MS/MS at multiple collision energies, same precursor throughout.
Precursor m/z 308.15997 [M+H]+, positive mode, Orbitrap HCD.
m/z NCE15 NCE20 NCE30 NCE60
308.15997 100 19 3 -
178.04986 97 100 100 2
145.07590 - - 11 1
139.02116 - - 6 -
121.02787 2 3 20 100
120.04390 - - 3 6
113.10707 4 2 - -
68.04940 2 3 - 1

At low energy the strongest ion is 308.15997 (C15H22N3O4+), but at high energy 121.02787 (C7H5O2+) outgrows it.
MS2 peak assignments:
178.04986 C9H8NO3+; 121.02787 C7H5O2+
From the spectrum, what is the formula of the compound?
C15H21N3O4
In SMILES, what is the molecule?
CN(C)C1CN(C(=O)c2ccc(OCC(N)=O)cc2)CC1O
